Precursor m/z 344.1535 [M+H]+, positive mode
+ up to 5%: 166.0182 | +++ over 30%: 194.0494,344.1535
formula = C17H21N5OS
fragments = 194.0494 C7H8N5S+, 166.0182 C5H4N5S+
smiles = Cc1ccc(C(C)C)c(OCCSc2nc3ncnc(N)c3[nH]2)c1
instrument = Orbitrap ID-X
collision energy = NCE 20%
